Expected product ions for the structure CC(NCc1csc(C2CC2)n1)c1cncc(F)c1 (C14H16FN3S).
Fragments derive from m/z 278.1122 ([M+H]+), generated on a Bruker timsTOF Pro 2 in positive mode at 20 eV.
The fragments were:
major: [138.038 [C7H8NS+]]
moderate: [278.113 [C14H17FN3S+]; 153.049 [C7H9N2S+]; 124.056 [C7H7FN+]]
minor: [155.064 [C7H11N2S+]; 126.072 [C7H9FN+]]
